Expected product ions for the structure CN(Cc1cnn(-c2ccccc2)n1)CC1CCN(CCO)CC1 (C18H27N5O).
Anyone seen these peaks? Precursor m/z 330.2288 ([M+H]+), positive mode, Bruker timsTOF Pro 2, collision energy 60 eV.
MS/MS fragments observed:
> 30 %: 142.1232
5–30 %: 77.0386; 82.0654; 88.0758; 98.0968; 103.0547
≤ 5 %: 69.0703; 70.0653; 74.0601; 100.0760; 114.0918; 124.1126; 158.0714
Collision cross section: 175.0
